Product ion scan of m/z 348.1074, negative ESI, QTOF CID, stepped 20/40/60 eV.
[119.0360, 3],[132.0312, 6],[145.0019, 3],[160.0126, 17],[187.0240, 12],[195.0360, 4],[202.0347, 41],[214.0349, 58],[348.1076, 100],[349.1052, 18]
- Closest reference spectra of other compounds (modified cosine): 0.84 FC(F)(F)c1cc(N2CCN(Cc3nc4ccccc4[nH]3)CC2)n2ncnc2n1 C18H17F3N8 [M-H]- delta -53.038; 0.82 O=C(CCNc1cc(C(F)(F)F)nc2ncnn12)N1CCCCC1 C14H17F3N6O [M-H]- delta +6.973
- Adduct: [M-H]-
- Empirical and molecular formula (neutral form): C16H14F3N5O
- Precursor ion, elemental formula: C16H13F3N5O-
- Annotate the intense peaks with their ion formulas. 214.0349 C7H3F3N5-, 202.0347 C6H3F3N5-, 187.0240 C6H2F3N4-
- Compound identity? N-[(3,4-dihydro-2H-1-benzopyran-4-yl)methyl]-5-(trifluoromethyl)-[1,2,4]triazolo[1,5-a]pyrimidin-7-amine
- Tentative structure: c1c(C(F)(F)F)nc2ncnn2c1NCC1CCOc2ccccc21
